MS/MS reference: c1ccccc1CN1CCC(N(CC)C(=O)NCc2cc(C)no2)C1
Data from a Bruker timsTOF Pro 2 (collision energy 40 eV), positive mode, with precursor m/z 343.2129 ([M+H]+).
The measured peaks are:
# Big peaks [30-100%]
91.0549
# Mid-size peaks [5-30%]
160.1128	205.1705	177.1393
# Small peaks [0-5%]
120.0815	131.0864
